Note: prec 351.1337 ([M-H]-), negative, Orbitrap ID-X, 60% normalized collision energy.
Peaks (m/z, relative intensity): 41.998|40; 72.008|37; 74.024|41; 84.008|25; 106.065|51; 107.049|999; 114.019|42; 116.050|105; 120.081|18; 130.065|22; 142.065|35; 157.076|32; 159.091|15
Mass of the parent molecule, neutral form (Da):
352.1423
What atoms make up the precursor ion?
C20H19N2O4-
Annotate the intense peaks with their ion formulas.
142.065 C10H8N-, 116.050 C8H6N-, 114.019 C4H4NO3-, 107.049 C7H7O-, 106.065 C7H8N-, 74.024 C2H4NO2-, 72.008 C2H2NO2-, 41.998 CNO-
Fragment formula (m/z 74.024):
C2H4NO2-
Which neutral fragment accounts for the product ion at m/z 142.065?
C10H11NO4
Peaks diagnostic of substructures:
74.024 = glycinate, 41.998 = cyanate
Best-fit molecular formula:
C20H20N2O4
Double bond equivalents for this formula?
12
What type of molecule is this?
Amino acids, peptides, and analogues
Which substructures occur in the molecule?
carboxylic acid; amide; benzene ring; indole
Inferred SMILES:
c1cccc(OCC(=O)NC(Cc2c[nH]c3ccccc23)C(=O)O)c1C
